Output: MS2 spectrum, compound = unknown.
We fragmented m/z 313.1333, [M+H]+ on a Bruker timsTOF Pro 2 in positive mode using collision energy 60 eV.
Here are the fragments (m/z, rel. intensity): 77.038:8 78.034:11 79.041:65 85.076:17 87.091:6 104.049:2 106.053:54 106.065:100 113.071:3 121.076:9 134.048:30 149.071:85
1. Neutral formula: C13H20N4O3S
2. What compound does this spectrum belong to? 4-methanesulfonyl-N-[1-(pyridin-3-yl)ethyl]piperazine-1-carboxamide
3. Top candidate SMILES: c1cncc(C(C)NC(=O)N2CCN(S(C)(=O)=O)CC2)c1
